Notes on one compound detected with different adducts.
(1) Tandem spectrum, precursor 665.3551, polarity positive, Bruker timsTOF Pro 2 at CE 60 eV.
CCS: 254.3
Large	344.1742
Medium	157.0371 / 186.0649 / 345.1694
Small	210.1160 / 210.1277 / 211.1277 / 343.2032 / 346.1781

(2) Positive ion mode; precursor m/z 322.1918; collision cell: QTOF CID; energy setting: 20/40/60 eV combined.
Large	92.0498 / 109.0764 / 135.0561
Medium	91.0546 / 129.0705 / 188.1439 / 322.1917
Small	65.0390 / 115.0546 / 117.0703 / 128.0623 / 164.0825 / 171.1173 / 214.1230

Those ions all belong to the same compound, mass 321.1829 from 665.3551 as [2M+Na]+; 321.1845 from 322.1918 as [M+H]+.
State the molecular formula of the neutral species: C20H23N3O
Annotate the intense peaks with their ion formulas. from the [2M+Na]+ precursor, 344.1742 C20H23N3NaO+; 186.0649 C8H9N3NaO+; 157.0371 C7H6N2NaO+
Tentative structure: O=C(NCc1ccccn1)N1CC2CCCCC21c1ccccc1
